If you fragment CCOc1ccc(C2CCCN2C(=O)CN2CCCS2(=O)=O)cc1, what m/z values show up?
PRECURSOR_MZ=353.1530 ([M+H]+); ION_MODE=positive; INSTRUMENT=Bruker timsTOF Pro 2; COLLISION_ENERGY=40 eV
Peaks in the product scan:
91.0548 (5, C7H7+), 107.0498 (8, C7H7O+), 119.0862 (8, C9H11+), 129.0702 (3, C10H9+), 132.0580 (4, C9H8O+), 134.0277 (100, C4H8NO2S+), 147.0813 (54, C10H11O+), 175.1124 (11, C12H15O+)
